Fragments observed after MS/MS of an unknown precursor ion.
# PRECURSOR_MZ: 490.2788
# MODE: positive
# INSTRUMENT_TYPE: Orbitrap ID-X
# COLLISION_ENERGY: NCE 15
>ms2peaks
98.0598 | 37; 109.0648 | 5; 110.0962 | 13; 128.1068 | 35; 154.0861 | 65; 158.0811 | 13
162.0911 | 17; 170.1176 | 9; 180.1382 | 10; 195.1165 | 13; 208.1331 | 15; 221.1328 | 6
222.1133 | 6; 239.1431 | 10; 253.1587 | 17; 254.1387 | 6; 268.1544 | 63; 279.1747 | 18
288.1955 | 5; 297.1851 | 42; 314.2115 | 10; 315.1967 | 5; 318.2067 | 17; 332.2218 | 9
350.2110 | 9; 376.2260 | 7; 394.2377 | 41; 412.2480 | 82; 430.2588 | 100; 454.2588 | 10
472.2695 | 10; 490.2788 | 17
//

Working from [M+H-H2O]+: M = 490.2788 + 17.0033 = 507.2821 Da.
Within 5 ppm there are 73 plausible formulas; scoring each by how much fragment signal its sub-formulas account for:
C21H42N5O7P -0.2 ppm, 82%
C28H42FNO4S +0.5 ppm, 89%
C20H38FN7O7 +0.8 ppm, 80%
C27H41NO8 -2.2 ppm, 90%
C22H43FN5O3PS +2.5 ppm, 90%
Candidate C27H41NO8 preferred (-2.2 ppm, RDBE 8); candidates such as C22H43FN5O3PS achieve the same coverage only with more heteroatom kinds.
Identify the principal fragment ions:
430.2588 C25H36NO5+, loss of acetic acid (C2H4O2)
412.2480 C25H34NO4+, loss of C2H6O3
297.1851 C20H25O2+, loss of C7H15NO5
268.1544 C14H22NO4+, loss of C13H18O3
154.0861 C8H12NO2+, loss of C19H28O5
For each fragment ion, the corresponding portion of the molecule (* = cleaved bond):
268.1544 *C1OC(C)C(NC(=O)C=CC(C)OC(C)=O)CC1C
154.0861 *C(=O)NC1CC(C)C(*)OC1C
NP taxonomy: Fatty acids; Fatty amides; N-acyl amines
Which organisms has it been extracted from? Burkholderia thailandensis
The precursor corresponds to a C27H41NO8 species with structure CC(=O)OC(C)C=CC(=O)NC1CC(C)C(CC=C(C)C=CC2OC(C)(O)CC3(CO3)C2O)OC1C.
Some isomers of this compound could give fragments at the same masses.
